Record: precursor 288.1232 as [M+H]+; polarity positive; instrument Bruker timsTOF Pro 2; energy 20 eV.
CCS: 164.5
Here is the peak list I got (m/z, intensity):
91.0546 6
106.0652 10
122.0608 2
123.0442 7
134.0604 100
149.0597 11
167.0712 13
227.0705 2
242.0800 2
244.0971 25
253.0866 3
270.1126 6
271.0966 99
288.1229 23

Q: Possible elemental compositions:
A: C16H17NO4 (+0.6 ppm), C8H21N3O6S (+2.8 ppm), C13H18FNO5 (-3.4 ppm), C14H16F3NO2 (+9.1 ppm); 30 CHNOPSFCl formulas within 10 ppm
Q: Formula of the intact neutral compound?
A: C16H17NO4
Q: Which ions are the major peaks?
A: 271.0966 C16H15O4+, 244.0971 C14H14NO3+, 167.0712 C9H11O3+, 149.0597 C9H9O2+, 134.0604 C8H8NO+
Q: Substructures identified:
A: amide, alcohol, benzene ring
Q: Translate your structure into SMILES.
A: NC(=O)c1ccc(COc2ccccc2OCCO)cc1
